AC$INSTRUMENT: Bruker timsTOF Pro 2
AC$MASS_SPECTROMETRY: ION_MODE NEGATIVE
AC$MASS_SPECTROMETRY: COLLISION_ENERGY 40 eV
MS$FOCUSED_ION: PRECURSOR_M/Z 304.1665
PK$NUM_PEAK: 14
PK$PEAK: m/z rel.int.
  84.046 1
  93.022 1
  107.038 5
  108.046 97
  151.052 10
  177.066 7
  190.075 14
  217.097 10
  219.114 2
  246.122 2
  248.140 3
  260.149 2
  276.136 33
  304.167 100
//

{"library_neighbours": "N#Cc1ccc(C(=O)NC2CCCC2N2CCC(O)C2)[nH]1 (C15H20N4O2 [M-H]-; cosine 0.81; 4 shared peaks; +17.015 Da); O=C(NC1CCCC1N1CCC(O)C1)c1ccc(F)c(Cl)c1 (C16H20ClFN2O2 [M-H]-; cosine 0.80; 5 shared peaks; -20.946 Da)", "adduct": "[M-H]-", "candidate_formulas": "C14H25F2N3S (+0.2 ppm), C16H23N3O3 (-0.5 ppm), C10H24N7O2P (+2.8 ppm), C14H28NO4P (-6.0 ppm); 16 CHNOPSFCl formulas within 10 ppm", "formula": "C16H23N3O3", "precursor_ion": "C16H22N3O3-", "fragments": "276.136 C14H18N3O3-, 217.097 C12H13N2O2-, 190.075 C10H10N2O2-, 151.052 C7H7N2O2-, 108.046 C6H6NO-", "smiles": "Cc1cc(=O)c(C(=O)NC2CCCC2N2CCC(O)C2)c[nH]1"}
